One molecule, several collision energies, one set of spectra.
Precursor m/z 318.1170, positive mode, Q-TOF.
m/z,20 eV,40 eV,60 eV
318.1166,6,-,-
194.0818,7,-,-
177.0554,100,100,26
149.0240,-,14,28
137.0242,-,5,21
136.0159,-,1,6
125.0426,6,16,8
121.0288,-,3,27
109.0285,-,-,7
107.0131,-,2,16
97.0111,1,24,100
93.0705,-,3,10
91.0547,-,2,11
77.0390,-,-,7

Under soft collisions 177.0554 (C10H9O3+) leads; under hard collisions 97.0111 (C5H5S+) leads.
{"adduct": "[M+H]+", "formula": "C17H19NO3S", "smiles": "CC(Cc1ccsc1)NC(=O)c1ccc2c(c1)OCCCO2"}
